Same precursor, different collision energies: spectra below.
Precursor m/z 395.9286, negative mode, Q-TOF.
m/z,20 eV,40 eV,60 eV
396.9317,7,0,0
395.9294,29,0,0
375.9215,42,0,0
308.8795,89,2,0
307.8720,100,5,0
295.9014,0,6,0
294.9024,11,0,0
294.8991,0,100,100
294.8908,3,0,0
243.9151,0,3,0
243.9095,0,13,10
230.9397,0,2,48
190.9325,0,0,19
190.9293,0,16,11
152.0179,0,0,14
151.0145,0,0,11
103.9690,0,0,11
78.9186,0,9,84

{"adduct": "[M-H]-", "fragments": "375.9215 C11H8BrFN3O2S2-, 78.9186 Br-", "formula": "C11H10BrF2N3O2S2", "smiles": "c1(S(=O)(=O)Nc2nnc(C(C)C)s2)cc(F)c(Br)cc1F"}
